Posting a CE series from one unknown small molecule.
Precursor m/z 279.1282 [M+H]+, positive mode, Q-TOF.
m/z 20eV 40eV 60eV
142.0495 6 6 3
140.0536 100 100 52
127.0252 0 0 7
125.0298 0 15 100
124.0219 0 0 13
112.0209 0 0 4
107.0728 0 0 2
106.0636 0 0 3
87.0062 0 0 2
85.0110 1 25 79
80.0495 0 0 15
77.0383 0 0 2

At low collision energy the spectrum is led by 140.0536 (C7H10NS+); at high energy, 125.0298 (C6H7NS+) takes over.
Fragments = 140.0536 C7H10NS+, 125.0298 C6H7NS+, 124.0219 C6H6NS+
Formula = C13H18N4OS
Smiles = CCc1nc(C(C)NCc2nc(C3CC3)no2)cs1
